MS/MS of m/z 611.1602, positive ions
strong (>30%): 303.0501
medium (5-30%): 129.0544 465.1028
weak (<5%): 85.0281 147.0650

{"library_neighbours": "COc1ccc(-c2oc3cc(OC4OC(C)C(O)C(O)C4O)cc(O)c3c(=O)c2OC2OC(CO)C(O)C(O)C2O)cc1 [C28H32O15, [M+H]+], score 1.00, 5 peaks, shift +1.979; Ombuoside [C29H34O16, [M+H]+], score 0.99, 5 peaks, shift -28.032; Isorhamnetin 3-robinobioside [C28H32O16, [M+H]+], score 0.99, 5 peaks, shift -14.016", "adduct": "[M+H]+", "formula": "C27H30O16", "class": "Flavonoid glycosides", "smiles": "OC1C(C)OC(OCC2OC(Oc3c(-c4ccc(O)c(O)c4)oc4cc(O)cc(O)c4c3=O)C(O)C(O)C2O)C(O)C1O", "reported_from": "Hypericum perforatum, Styphnolobium japonicum, among others", "instrument": "Orbitrap ID-X", "collision_energy": "15% (normalized)"}
